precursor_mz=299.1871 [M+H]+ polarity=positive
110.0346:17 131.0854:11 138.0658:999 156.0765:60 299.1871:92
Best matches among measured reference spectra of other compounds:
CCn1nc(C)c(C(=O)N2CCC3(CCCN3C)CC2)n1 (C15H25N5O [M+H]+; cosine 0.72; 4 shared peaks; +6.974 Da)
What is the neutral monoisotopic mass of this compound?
298.1794
Which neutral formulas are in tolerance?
C17H22N4O (+1.6 ppm), C13H27FO6 (+2.2 ppm), C17H30S2 (+3.1 ppm), C15H27N2O2P (-4.0 ppm); 8 CHNOPSFCl formulas within 5 ppm
Molecular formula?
C17H22N4O
What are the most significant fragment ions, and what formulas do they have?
138.0658 C6H8N3O+
SMILES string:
CCn1nc(C)c(C(=O)N2CCCCCc3ccccc32)n1
Chemical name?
1-(2-ethyl-5-methyl-2H-1,2,3-triazole-4-carbonyl)-1,2,3,4,5,6-hexahydro-1-benzazocine
Which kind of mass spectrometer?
Orbitrap ID-X
Energy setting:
NCE 30
